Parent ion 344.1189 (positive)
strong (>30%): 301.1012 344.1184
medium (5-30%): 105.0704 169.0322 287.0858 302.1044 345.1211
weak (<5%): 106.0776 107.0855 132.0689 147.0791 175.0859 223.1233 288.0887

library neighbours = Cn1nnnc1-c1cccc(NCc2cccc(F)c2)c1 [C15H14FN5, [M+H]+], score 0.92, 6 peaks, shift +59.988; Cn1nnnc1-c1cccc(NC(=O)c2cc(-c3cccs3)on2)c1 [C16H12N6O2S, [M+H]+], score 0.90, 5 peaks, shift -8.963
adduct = [M+H]+
neutral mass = 343.1103
candidate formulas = C11H21NO11 (+0.5 ppm), C12H17N5O7 (-3.4 ppm), C16H17N5O2S (+3.9 ppm), C13H21ClF3N3S (+5.7 ppm), C10H22N3O8P (-8.2 ppm); 69 CHNOPSFCl formulas within 10 ppm
formula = C16H17N5O2S
fragments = 169.0322 C8H9O2S+, 105.0704 C8H9+
smiles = Cc1ccc(C)c(S(=O)(=O)Nc2cccc(-c3nnnn3C)c2)c1
instrument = Bruker timsTOF Pro 2
collision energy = 20 eV
ccs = 182.9
